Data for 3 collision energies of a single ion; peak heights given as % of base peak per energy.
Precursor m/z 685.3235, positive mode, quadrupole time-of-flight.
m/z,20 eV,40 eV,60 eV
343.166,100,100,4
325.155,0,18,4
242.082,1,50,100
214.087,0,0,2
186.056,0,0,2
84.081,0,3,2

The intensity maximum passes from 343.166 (C19H23N2O4+) at low energy to 242.082 (C14H12NO3+) at high energy.
Adduct	[2M+H]+
Fragments	343.166 C19H23N2O4+; 325.155 C19H21N2O3+; 242.082 C14H12NO3+
Formula	C19H22N2O4
Smiles	CCc1ccc(C(=O)Nc2cccc(C(=O)N3CCCC(O)C3)c2)o1
